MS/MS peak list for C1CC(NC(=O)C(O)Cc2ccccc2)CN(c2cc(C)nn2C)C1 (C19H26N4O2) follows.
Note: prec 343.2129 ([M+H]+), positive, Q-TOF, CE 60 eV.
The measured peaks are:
strong (>30%): 195.1609 [C10H19N4+] 178.1345 [C10H16N3+] 163.1099 162.1031 [C9H12N3+] 150.1030 [C8H12N3+] 148.0877 [C8H10N3+] 124.0874 [C6H10N3+] 122.0725 [C6H8N3+] 110.0726 [C5H8N3+] 103.0547 [C8H7+]
medium (5-30%): 180.1498 [C10H18N3+] 109.0764 [C6H9N2+]
CCS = 184.1
